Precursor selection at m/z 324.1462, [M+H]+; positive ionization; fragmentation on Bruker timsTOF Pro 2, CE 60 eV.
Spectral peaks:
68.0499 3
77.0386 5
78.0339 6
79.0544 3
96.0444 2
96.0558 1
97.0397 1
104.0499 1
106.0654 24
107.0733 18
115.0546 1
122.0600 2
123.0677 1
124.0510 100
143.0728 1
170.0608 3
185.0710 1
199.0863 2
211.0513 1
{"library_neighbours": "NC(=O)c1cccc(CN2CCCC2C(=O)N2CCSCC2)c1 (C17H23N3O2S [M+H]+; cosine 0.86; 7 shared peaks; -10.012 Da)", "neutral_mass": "323.1382", "formula": "C17H17N5O2", "fragments": "124.0510 C5H6N3O+; 107.0733 C7H9N+; 106.0654 C7H8N+; 78.0339 C5H4N+; 77.0386 C6H5+", "name": "5-amino-N,1-dimethyl-N-[4-(pyridin-2-yloxy)phenyl]-1H-pyrazole-4-carboxamide", "smiles": "CN(C(=O)c1cnn(C)c1N)c1ccc(Oc2ccccn2)cc1"}
